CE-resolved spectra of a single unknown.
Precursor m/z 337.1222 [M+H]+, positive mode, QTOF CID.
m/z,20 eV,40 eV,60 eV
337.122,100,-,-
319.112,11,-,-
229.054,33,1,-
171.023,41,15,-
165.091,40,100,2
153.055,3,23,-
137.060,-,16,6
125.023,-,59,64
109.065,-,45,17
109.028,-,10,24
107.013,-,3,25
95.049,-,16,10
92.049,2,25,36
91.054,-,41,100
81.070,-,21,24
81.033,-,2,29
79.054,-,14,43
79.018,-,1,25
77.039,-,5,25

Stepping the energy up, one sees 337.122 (C16H21N2O4S+) lose its lead to 91.054 (C7H7+).
FRAGMENTS: 319.112 C16H19N2O3S+, 229.054 C10H13O4S+, 165.091 C10H13O2+, 137.060 C8H9O2+, 109.065 C7H9O+, 92.049 C6H6N+, 91.054 C7H7+, 77.039 C6H5+
FORMULA: C16H20N2O4S
SMILES: CCOc1ccc(S(=O)(=O)NCc2ccccn2)cc1OCC
